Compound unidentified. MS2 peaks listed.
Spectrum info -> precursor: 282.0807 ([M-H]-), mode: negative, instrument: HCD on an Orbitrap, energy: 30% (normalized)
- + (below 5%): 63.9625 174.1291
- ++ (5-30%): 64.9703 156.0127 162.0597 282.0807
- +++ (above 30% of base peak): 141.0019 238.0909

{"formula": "C13H17NO4S", "groups": "carboxylic acid; sulfonamide; benzene ring; piperidine", "smiles": "S(=O)(=O)(c1ccccc1)N1CCCC(CC(=O)O)C1"}
